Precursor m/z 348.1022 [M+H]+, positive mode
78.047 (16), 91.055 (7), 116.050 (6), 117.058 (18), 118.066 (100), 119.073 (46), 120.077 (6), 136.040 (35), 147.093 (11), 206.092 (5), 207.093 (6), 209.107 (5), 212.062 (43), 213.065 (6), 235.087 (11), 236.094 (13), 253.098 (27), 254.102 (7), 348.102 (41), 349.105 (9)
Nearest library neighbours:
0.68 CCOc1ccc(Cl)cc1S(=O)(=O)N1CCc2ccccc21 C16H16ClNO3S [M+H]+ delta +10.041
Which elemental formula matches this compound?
C16H17N3O4S
Which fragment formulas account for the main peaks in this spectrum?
212.062 C9H12N2O2S+, 136.040 C7H6NO2+, 118.066 C8H8N+
Which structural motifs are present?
aniline nitrogen; nitro; sulfonamide; benzene ring
What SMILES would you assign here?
CNS(=O)(=O)c1ccc2c(c1)N(Cc1ccccc1[N+](=O)[O-])CC2
MS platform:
Bruker timsTOF Pro 2
CE:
20/40/60 eV combined
CCS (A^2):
175.5
